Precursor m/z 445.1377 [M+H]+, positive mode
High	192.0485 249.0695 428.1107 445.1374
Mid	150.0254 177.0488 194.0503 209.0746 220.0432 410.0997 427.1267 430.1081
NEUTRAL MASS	444.1290
FORMULA	C21H24N4O3S2
FRAGMENTS	428.1107 C21H22N3O3S2+; 249.0695 C12H13N2O2S+; 192.0485 C10H10NOS+
SMILES	COCCn1c(SCC(=O)Nc2sc3c(c2C(N)=O)CCCC3)nc2ccccc21
INSTRUMENT	Bruker timsTOF Pro 2
COLLISION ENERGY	stepped 20/40/60 eV
CCS	210.6
